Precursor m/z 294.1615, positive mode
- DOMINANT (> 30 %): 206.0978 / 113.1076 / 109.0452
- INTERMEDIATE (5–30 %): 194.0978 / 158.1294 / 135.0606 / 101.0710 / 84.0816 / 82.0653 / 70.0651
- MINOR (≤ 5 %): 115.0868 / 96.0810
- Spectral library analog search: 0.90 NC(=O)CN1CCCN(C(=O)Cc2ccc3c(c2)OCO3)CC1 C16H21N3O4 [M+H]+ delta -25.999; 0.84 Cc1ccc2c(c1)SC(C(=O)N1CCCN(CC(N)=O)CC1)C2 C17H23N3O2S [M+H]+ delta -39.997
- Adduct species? [M+H]+
- Candidate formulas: C15H20FN3O2 (+0.9 ppm), C15H23N3OS (-6.7 ppm), C10H23N5O3S (+7.0 ppm), C13H19F4N3 (+9.3 ppm); 14 CHNOPSFCl formulas within 10 ppm
- Elemental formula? C15H20FN3O2
- Fragmentation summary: 206.0978 C12H13FNO+, 194.0978 C11H13FNO+, 158.1294 C7H16N3O+, 113.1076 C6H13N2+, 109.0452 C7H6F+
- Which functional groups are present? amide, tertiary amine, benzene ring, aryl fluoride
- Candidate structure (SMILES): NC(=O)CN1CCCN(C(=O)Cc2ccc(F)cc2)CC1
- Instrument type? Bruker timsTOF Pro 2
- Which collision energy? 40 eV
- Collision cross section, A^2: 164.4
